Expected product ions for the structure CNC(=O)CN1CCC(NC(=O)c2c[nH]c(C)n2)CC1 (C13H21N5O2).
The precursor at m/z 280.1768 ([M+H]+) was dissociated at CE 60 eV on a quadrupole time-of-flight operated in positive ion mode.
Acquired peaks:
70.066; 0.032 (C4H8N+)
80.050; 0.027 (C5H6N+)
81.045; 0.145 (C4H5N2+)
84.081; 0.052 (C5H10N+)
96.081; 0.259 (C6H10N+)
108.056; 0.243 (C5H6N3+)
109.040; 1.000 (C5H5N2O+)
Collision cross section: 168.9
